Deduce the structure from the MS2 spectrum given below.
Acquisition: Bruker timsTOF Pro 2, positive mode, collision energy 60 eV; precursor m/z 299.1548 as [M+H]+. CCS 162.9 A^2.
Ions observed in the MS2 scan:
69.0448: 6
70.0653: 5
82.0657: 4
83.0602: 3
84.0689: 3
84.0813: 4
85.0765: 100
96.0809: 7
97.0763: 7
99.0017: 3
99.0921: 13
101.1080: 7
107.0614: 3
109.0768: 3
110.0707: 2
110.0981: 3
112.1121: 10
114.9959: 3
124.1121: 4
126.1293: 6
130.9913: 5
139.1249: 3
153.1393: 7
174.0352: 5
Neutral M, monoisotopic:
298.1463
Candidate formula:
C13H22N4O2S
Can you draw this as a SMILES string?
CC1CN(S(=O)(=O)c2ncc[nH]2)CCN1C1CCCC1
Assigned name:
1-cyclopentyl-4-(1H-imidazole-2-sulfonyl)-2-methylpiperazine
